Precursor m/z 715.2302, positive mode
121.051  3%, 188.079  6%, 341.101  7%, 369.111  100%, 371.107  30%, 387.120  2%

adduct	[2M+Na]+
formula	C17H19ClN4O2
name	1-[2-(2-chlorophenyl)morpholin-4-yl]-2-(4-cyclopropyl-1H-1,2,3-triazol-1-yl)ethan-1-one
smiles	O=C(Cn1cc(C2CC2)nn1)N1CCOC(c2ccccc2Cl)C1
instrument	Bruker timsTOF Pro 2
collision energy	40 eV
ccs	268.8
